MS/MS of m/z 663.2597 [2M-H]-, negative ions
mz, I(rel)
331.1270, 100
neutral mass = 332.1336
formula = C18H18F2N2O2
precursor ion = C36H35F4N4O4-
instrument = Bruker timsTOF Pro 2
collision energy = 20 eV
ccs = 241.1
